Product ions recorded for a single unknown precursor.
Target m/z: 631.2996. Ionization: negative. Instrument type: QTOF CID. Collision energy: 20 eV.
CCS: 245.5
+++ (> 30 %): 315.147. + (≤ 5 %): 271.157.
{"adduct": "[2M-H]-", "formula": "C16H20N4O3", "smiles": "Cn1cc(C(NC(=O)c2cccc(C(=O)O)n2)C(C)(C)C)cn1"}
